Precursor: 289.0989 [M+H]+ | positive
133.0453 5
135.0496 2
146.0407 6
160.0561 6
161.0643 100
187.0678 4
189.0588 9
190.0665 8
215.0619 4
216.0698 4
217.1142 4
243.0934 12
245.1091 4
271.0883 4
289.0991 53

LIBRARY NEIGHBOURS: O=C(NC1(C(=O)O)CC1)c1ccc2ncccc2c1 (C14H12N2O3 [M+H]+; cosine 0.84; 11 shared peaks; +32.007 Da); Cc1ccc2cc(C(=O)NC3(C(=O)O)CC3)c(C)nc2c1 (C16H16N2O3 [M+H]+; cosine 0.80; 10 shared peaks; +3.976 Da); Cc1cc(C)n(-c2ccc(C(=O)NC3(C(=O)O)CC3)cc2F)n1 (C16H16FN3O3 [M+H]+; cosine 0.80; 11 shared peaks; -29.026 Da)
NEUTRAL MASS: 288.0910
FORMULA: C15H13FN2O3
FRAGMENTS: 243.0934 C14H12FN2O+; 189.0588 C11H8FNO+; 161.0643 C10H8FN+
SMILES: Cc1cc(C(=O)NC2(C(=O)O)CC2)c2ccc(F)cc2n1
NAME: 1-(7-fluoro-2-methylquinoline-4-amido)cyclopropane-1-carboxylic acid
INSTRUMENT: Bruker timsTOF Pro 2
COLLISION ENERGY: 20/40/60 eV combined
CCS: 166.6
